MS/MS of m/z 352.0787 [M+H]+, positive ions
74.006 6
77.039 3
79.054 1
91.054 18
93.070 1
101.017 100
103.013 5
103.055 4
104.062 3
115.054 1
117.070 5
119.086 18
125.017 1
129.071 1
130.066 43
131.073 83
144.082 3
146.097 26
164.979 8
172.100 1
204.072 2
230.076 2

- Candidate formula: C15H17N3O3S2
- Product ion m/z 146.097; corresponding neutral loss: C5H6N2O3S2
- Equivalents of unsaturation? 9
- Deduced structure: CC(=O)Nc1ncc(S(=O)(=O)N2CCc3cc(C)c(C)cc32)s1
- Molecule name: N-{5-[(5,6-dimethyl-2,3-dihydro-1H-indol-1-yl)sulfonyl]-1,3-thiazol-2-yl}acetamide
- Instrument: Bruker timsTOF Pro 2
- Collision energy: 60 eV
- CCS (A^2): 180.7
